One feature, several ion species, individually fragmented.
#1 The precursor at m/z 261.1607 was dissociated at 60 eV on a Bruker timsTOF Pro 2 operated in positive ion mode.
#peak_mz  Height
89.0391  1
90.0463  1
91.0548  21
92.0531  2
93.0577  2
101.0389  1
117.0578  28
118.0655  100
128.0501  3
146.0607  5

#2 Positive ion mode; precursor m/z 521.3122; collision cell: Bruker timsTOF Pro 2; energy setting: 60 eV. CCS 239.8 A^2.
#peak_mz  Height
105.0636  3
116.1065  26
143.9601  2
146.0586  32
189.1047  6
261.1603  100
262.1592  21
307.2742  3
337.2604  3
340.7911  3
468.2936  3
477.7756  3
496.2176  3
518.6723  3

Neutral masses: 260.1534 from 261.1607 as [M+H]+; 260.1525 from 521.3122 as [2M+H]+.
Formula: C15H20N2O2
Fragments: from the [M+H]+ precursor, 146.0607 C9H8NO+; 118.0655 C8H8N+; 117.0578 C8H7N+; 91.0548 C7H7+
Smiles: C1(O)CC(NC(=O)C2CC2c2cccnc2)C1(C)C
